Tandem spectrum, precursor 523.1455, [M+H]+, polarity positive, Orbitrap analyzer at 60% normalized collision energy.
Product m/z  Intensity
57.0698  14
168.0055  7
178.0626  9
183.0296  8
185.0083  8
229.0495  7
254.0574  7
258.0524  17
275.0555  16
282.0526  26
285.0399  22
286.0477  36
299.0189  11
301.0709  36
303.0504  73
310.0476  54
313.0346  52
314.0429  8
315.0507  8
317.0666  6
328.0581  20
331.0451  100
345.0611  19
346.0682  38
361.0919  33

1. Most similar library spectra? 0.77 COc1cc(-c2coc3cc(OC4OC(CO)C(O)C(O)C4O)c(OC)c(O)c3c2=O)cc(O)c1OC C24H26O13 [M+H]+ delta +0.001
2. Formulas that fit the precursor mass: C19H29F3O11S (-0.1 ppm), C24H26O13 (+1.7 ppm), C29H20ClFN6O (+2.1 ppm), C34H22N2O2S (-3.8 ppm); 294 CHNOPSFCl formulas within 5 ppm
3. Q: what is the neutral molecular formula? C24H26O13
4. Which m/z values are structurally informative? 57.0698 = butyl cation
5. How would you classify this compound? Phenylpropanoids and polyketides > Isoflavonoids > Isoflavonoid O-glycosides
6. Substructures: phenol; alcohol; methoxy; glycoside; benzene ring
7. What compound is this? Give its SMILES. COc1cc(OC)c(-c2coc3cc(OC4OC(CO)C(O)C(O)C4O)c(OC)c(O)c3c2=O)cc1O
